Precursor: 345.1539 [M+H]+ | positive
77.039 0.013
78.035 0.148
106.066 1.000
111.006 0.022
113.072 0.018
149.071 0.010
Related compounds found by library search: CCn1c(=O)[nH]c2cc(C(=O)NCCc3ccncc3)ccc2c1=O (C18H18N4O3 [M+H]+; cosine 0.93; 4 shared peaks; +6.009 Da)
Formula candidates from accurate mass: C8H19F3N10S (-0.2 ppm), C15H19F3N4O2 (+1.8 ppm), C13H25FO9 (-4.8 ppm), C11H15F3N10 (+9.6 ppm); 65 CHNOPSFCl formulas within 10 ppm
Chemical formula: C15H19F3N4O2
State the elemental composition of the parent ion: C15H20F3N4O2+
Inferred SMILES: CC(NC(=O)N1CCN(C(=O)CC(F)(F)F)CC1)c1ccccn1
Which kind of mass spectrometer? Bruker timsTOF Pro 2
Which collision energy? 60 eV
CCS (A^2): 167.6
